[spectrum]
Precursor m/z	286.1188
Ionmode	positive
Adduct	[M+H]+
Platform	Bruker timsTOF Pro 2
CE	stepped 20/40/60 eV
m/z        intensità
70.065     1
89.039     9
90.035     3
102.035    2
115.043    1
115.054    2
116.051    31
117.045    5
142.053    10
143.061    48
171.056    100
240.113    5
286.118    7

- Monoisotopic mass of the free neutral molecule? 285.1113
- Formulas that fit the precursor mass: C15H15N3O3 (+0.6 ppm), C10H18F3N3OS (-2.6 ppm), C9H21Cl2N5O (-2.8 ppm); 29 CHNOPSFCl formulas within 10 ppm
- Which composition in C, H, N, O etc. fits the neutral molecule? C15H15N3O3
- Detected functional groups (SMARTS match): carboxylic acid, amide, benzene ring, pyrrolidine, pyrazole
- Enter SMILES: O=C(O)C1CCCN1C(=O)c1cccc(-n2cccn2)c1
